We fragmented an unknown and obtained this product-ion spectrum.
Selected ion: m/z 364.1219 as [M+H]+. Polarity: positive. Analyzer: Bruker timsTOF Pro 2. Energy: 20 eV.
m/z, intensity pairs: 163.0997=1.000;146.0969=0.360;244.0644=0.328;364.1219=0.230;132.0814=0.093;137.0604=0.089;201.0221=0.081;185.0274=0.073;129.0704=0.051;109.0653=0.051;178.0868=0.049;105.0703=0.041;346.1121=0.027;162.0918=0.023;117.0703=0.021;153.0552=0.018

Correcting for [M+H]+, the parent compound comes out at 364.1219 - 1.0073 = 363.1146 Da.
94 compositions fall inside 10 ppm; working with C18H21NO5S (+1.6 ppm; RDBE 9).
Explained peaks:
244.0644 C10H14NO4S+, loss of C8H8O
201.0221 C8H9O4S+, loss of C10H13NO
185.0274 C8H9O3S+, loss of C10H13NO2
163.0997 C10H13NO+, loss of C8H9O4S
146.0969 C10H12N+, loss of C8H10O5S
137.0604 C8H9O2+, loss of C10H13NO3S
132.0814 C9H10N+, loss of C9H12O5S
129.0704 C10H9+, loss of C8H13NO5S
109.0653 C7H9O+, loss of C11H13NO4S
Each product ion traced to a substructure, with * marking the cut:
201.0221 *S(=O)(=O)c1cc(OC)ccc1OC
163.0997 *N1CCOC(c2ccccc2)C1
137.0604 *c1cc(OC)ccc1OC
Here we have 4-(2,5-dimethoxybenzenesulfonyl)-2-phenylmorpholine, C18H21NO5S, whose SMILES is COc1ccc(OC)cc1S(=O)(=O)N1CCOC(c2ccccc2)C1.
This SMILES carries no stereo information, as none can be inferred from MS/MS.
